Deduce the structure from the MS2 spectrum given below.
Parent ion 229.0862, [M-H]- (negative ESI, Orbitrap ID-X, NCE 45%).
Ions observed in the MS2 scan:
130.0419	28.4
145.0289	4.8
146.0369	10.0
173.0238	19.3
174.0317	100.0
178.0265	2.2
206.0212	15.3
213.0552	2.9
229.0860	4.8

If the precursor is [M-H]-, then M = 229.0862 + 1.0073 = 230.0935 Da.
Formula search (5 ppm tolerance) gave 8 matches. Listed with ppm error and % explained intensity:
C12H16F2S -2.6 ppm, 67%
C14H14O3 -3.6 ppm, 90%
C6H16ClFN4O2 -4.8 ppm, 69%
Final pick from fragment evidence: C14H14O3, at -3.6 ppm, RDBE 8.
Annotated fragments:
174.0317 C10H6O3-, loss of C4H7
173.0238 C10H5O3-, loss of butene (C4H8)
146.0369 C9H6O2-, loss of C5H7O
145.0289 C9H5O2-, loss of C5H8O
130.0419 C9H6O-, loss of C5H7O2
Likely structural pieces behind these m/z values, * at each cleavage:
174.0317 *Cc1cc2ccc(=O)oc2cc1O
173.0238 *Cc1cc2ccc(=O)oc2cc1O
146.0369 *c1cc2ccc(=O)oc2cc1*
145.0289 *c1cc2ccc(=O)oc2cc1*
Assigned: Demethylsuberosin / C14H14O3 / C(Cc1cc2ccc(=O)oc2cc1O)=C(C)C
Positional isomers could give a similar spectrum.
